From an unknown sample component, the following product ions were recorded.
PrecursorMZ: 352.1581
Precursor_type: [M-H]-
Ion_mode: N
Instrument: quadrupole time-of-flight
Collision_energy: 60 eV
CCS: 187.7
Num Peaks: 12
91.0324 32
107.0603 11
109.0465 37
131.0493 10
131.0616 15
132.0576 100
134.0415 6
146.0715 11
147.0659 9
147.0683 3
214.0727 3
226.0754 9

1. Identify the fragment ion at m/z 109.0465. C7H6F-
2. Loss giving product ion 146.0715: C11H11FN2O
3. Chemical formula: C19H20FN5O
4. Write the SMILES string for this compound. Cc1cn2nc(NC3CCN(C(=O)c4ccc(F)c(C)c4)C3)ccc2n1
5. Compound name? 1-(4-fluoro-3-methylbenzoyl)-N-{2-methylimidazo[1,2-b]pyridazin-6-yl}pyrrolidin-3-amine
